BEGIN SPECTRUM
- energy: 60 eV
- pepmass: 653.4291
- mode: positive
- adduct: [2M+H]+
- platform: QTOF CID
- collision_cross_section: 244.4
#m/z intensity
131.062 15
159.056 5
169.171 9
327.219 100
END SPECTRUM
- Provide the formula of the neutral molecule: C19H26N4O
- Enter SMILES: O=C(Cc1cnn2ccccc12)N1CCCC(C2CCNCC2)C1
- Name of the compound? 1-{[3,4'-bipiperidin]-1-yl}-2-{pyrazolo[1,5-a]pyridin-3-yl}ethan-1-one
